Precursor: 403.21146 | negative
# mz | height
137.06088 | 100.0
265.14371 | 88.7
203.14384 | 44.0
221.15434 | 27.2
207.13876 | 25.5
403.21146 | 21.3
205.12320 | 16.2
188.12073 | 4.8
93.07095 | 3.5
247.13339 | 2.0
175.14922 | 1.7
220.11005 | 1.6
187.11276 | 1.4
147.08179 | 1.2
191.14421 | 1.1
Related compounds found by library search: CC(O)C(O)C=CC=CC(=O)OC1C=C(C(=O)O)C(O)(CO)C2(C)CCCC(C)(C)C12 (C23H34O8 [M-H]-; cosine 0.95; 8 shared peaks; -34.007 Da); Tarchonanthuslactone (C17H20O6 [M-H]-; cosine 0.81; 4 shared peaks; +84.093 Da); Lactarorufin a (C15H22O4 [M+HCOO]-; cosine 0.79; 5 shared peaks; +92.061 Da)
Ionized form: [M-H]-
Formula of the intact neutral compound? C23H32O6
What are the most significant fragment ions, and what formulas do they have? 265.14371 C15H21O4-; 221.15434 C14H21O2-; 207.13876 C13H19O2-; 203.14384 C14H19O-; 137.06088 C8H9O2-
Chemical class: Fatty acid esters
Biosynthetic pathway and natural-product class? Terpenoids / Sesquiterpenoids / Drimane sesquiterpenoids
Title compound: Ustusoic acid A
Q: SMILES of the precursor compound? CC=CC=CC=CC(=O)OC1C=C(CO)C(O)(C(=O)O)C2(C)CCCC(C)(C)C12
Which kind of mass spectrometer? Orbitrap ID-X
CE: NCE 30
